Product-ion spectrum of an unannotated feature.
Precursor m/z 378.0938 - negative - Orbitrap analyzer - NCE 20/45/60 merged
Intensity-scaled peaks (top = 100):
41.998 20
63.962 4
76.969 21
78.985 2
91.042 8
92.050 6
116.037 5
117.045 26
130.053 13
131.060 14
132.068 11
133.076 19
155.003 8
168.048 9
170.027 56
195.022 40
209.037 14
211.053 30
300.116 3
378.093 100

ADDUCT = [M-H]-
FORMULA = C17H21N3O3S2
GROUPS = amide, aniline nitrogen, sulfonamide, benzene ring, thiophene
SMILES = CCCc1cc(C(=O)NN=C(C)c2ccc(NS(C)(=O)=O)cc2)cs1
